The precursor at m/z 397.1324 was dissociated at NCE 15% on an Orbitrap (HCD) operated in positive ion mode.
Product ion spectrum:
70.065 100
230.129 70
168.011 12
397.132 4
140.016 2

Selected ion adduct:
[M+H]+
Formula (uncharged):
C20H20N4O3S
Molecular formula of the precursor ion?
C20H21N4O3S+
Notable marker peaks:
70.065 = pyrrolinium (proline/pyrrolidine immonium)
Inferred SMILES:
N1(C(=O)CNC(=O)c2cccs2)CCCC1c1nc(-c2cccc(C)c2)no1
Record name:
N-(2-{2-[3-(3-METHYLPHENYL)-1,2,4-OXADIAZOL-5-YL]PYRROLIDIN-1-YL}-2-OXOETHYL)THIOPHENE-2-CARBOXAMIDE
